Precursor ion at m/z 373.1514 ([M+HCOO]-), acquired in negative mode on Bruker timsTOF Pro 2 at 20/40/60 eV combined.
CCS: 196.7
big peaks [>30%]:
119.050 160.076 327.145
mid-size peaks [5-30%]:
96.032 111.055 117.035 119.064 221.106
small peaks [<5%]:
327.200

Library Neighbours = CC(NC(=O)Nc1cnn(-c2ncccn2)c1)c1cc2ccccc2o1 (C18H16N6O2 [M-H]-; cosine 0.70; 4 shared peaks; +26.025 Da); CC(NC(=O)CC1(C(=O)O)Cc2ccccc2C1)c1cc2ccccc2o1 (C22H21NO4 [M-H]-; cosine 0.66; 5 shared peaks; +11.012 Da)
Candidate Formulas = C15H22F2N4S (-0.4 ppm), C17H20N4O3 (-1.0 ppm), C9H21FN6O6 (+7.7 ppm), C11H22F2N4O5 (-8.0 ppm); 44 CHNOPSFCl formulas within 10 ppm
Formula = C17H20N4O3
Smiles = n1c(OC)c(CNC(=O)NC(C)c2cc3ccccc3o2)cn1C
